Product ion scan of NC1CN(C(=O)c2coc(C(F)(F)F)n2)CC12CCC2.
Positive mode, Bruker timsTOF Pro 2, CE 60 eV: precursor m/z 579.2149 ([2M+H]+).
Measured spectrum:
tall (30-100%): 163.995 [C5HF3NO2+]. medium (5-30%): 67.055 [C5H7+],81.072,91.055 [C7H7+],93.069 [C7H9+],110.097 [C7H12N+]. short (0-5%): 136.001 [C4HF3NO+].
